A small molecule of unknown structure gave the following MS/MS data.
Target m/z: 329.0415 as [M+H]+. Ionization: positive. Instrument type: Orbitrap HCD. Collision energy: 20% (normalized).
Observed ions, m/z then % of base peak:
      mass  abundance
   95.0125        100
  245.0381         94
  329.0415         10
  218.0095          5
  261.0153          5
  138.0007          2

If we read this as [M+H]+, the neutral should be 329.0415 - 1.0073 = 328.0342 Da.
Formula: C16H12N2O2S2, +0.6 ppm, RDBE 12 (one of 57 candidates at 5 ppm).
Explaining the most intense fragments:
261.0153 C12H9N2OS2+, loss of C4H4O
245.0381 C12H9N2O2S+, loss of C4H4S
218.0095 C11H8NS2+, loss of C5H5NO2
95.0125 C5H3O2+, loss of C11H10N2S2
Likely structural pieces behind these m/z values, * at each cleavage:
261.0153 *C(=O)N1N=C(c2cccs2)CC1c1cccs1
218.0095 *N=C(CC(*)c1cccs1)c1cccs1
95.0125 *C(=O)c1ccco1
Record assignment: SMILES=O=C(c1ccco1)N1N=C(c2cccs2)CC1c1cccs1; formula=C16H12N2O2S2
